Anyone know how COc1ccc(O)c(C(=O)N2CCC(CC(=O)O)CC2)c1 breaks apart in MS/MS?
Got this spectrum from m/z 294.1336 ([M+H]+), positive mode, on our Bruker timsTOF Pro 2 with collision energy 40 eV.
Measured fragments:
81.070 57 C6H9+
82.065 281 C5H8N+
83.049 55 C5H7O+
85.065 58 C5H9O+
95.049 223 C6H7O+
108.021 35 C6H4O2+
123.044 274 C7H7O2+
126.092 146 C7H12NO+
144.102 156 C7H14NO2+
151.039 999 C8H7O3+
